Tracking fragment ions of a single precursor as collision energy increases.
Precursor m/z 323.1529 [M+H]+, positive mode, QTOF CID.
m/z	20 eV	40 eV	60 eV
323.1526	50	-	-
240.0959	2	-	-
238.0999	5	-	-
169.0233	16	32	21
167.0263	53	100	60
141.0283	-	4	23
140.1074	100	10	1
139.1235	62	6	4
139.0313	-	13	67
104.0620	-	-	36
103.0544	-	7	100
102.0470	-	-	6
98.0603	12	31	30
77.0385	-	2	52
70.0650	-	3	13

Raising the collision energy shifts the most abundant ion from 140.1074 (C8H14NO+) to 103.0544 (C8H7+).
Q: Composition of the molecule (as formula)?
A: C17H23ClN2O2
Q: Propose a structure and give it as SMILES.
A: Cc1cc(Cl)c(C(=O)NC(C)CCN2CCCC2=O)cc1C
Q: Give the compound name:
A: 2-chloro-4,5-dimethyl-N-[4-(2-oxopyrrolidin-1-yl)butan-2-yl]benzamide
